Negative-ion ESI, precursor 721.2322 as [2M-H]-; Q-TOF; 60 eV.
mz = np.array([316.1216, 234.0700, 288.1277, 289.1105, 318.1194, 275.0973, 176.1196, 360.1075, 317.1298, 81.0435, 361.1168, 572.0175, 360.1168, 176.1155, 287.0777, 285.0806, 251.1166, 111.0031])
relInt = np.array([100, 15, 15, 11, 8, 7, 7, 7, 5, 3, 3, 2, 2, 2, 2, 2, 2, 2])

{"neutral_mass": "361.1193", "formula": "C18H20ClN3O3", "smiles": "Cn1nc(C(=O)O)cc1C(=O)N1CCCCCC1c1ccc(Cl)cc1"}
